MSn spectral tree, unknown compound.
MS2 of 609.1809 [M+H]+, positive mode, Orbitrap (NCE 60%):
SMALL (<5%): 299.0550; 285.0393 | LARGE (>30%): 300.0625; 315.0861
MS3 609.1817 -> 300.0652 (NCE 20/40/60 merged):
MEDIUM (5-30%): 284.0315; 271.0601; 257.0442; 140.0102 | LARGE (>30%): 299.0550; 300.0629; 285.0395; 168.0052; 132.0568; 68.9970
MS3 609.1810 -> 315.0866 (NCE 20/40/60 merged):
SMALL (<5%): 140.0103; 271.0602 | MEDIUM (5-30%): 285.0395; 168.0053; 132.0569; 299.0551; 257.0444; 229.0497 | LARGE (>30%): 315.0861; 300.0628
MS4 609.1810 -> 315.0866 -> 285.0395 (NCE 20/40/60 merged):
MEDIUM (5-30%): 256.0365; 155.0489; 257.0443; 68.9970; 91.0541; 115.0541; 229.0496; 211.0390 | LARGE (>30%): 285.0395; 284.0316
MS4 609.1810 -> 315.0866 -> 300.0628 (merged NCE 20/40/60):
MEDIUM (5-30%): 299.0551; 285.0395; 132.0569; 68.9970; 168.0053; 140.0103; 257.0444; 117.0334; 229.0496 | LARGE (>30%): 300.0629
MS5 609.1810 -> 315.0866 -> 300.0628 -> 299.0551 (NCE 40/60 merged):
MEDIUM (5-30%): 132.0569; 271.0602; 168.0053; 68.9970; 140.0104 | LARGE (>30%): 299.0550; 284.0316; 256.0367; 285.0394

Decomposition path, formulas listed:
C28H33O15+ -(C11H18O9)-> C17H15O6+ -(C2H6)-> C15H9O6+
C28H33O15+ -(C11H18O9)-> C17H15O6+ -(CH3)-> C16H12O6+ -(H)-> C16H11O6+
1. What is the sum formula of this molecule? C28H32O15
2. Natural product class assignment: Shikimates and Phenylpropanoids; Isoflavonoids
3. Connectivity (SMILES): o1cc(-c2ccc(OC)cc2)c(=O)c2c(O)c(OC)c(OC3OC(COC4OCC(O)C(O)C4O)C(O)C(O)C3O)cc12
4. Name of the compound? Kakkalide
5. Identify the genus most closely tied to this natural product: Pueraria
